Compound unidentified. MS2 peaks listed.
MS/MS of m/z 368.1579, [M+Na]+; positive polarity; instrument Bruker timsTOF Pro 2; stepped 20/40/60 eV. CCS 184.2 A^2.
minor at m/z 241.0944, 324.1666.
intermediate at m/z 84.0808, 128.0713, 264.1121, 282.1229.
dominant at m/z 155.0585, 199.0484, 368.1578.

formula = C18H23N3O4
groups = ester; carbamate; pyridine; piperidine; imidazole
smiles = Cc1cccc2nc(C(=O)OC3CCN(C(=O)OC(C)C)CC3)cn12
name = propan-2-yl 4-{5-methylimidazo[1,2-a]pyridine-2-carbonyloxy}piperidine-1-carboxylate
